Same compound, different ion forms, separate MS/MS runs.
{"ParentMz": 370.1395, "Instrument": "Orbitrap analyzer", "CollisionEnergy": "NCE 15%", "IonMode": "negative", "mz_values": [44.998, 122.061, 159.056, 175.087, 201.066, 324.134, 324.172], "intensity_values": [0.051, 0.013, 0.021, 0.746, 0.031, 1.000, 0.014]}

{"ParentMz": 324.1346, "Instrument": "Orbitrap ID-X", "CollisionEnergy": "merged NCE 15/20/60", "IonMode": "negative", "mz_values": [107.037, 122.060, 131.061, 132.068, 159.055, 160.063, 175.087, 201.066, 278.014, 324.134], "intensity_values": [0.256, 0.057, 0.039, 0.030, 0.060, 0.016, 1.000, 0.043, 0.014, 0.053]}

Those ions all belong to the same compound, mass 325.1413 from 370.1395 as [M+HCOO]-; 325.1419 from 324.1346 as [M-H]-.
FORMULA	C18H19N3O3
FRAGMENTS	from the [M+HCOO]- precursor, 324.134 C18H18N3O3-; 201.066 C11H9N2O2-; 175.087 C10H11N2O-
SMILES	COc1ccc(NC(=O)Nc2ccc3c(c2)CCN3C(C)=O)cc1
